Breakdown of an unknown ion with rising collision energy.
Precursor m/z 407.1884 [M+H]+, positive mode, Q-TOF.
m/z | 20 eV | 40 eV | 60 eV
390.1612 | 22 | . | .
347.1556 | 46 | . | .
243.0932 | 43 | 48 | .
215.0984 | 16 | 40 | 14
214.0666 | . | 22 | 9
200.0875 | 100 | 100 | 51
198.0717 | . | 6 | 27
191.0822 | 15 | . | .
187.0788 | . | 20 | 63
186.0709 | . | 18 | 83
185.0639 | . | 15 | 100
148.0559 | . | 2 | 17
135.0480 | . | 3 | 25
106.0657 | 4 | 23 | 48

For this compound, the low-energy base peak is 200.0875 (C13H11FN+) and the high-energy base peak is 185.0639 (C12H8FN+).
Fragments: 390.1612 C23H21FN3O2+, 347.1556 C22H20FN2O+, 243.0932 C14H12FN2O+, 215.0984 C13H12FN2+, 214.0666 C13H9FNO+, 200.0875 C13H11FN+, 198.0717 C13H9FN+, 191.0822 C10H11N2O2+
Formula: C23H23FN4O2
Smiles: NC(=O)NC(CC(=O)N1CC=C(c2c[nH]c3cc(F)ccc23)CC1)c1ccccc1
